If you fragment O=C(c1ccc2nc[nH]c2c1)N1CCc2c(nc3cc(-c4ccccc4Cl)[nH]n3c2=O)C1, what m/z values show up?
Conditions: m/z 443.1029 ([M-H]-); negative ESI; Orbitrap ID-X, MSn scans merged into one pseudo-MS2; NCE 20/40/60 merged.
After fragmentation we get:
(117.0459 : 865) (206.0609 : 74)
(215.0142 : 107) (229.0298 : 172)
(241.0298 : 70) (242.0377 : 999)
(244.0533 : 649) (270.0440 : 188)
(271.0642 : 604) (272.0595 : 119)
(299.0700 : 303) (443.1026 : 679)
